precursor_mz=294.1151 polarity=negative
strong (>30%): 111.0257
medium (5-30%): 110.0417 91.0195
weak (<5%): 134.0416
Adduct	[M-H]-
Formula	C15H18FNO4
Fragments	111.0257 C6H4FO-
Smiles	CC(C)(Oc1ccc(F)cc1)C(=O)NC1CC(C(=O)O)C1
Instrument	Bruker timsTOF Pro 2
Collision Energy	60 eV
Ccs	169.5
